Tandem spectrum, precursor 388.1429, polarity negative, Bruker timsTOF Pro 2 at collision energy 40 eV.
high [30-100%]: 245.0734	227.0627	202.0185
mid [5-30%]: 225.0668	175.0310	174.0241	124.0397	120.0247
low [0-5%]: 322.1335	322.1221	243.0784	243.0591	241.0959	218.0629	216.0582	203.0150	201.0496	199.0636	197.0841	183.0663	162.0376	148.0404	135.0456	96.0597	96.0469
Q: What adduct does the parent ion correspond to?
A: [M+HCOO]-
Q: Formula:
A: C17H18FN5O2
Q: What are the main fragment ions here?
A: 245.0734 C13H10FN2O2-, 227.0627 C13H8FN2O-, 175.0310 C9H4FN2O-
Q: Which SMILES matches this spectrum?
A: Cn1cnnc1CC1(O)CCCN(C(=O)c2ccc(F)c(C#N)c2)C1
Q: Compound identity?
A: 2-fluoro-5-{3-hydroxy-3-[(4-methyl-4H-1,2,4-triazol-3-yl)methyl]piperidine-1-carbonyl}benzonitrile
